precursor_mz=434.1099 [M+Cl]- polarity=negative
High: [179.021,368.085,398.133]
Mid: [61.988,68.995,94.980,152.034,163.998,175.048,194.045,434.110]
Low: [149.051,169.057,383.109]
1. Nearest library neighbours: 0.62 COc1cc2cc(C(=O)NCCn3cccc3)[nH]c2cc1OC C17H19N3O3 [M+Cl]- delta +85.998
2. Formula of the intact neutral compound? C18H20F3N3O4
3. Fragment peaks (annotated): 398.133 C18H19F3N3O4-; 368.085 C16H13F3N3O4-; 68.995 CF3-
4. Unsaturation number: 9
5. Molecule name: 2-[3-(trifluoromethyl)-5,6-dihydrocyclopenta[c]pyrazol-1(4H)-yl]-N-(3,4,5-trimethoxyphenyl)acetamide
6. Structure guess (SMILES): COc1cc(NC(=O)Cn2nc(C(F)(F)F)c3c2CCC3)cc(OC)c1OC
7. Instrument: Orbitrap ID-X
8. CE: NCE 15/20/60 merged
